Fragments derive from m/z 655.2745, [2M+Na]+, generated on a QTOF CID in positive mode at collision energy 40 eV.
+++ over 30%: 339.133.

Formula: C17H20N2O4
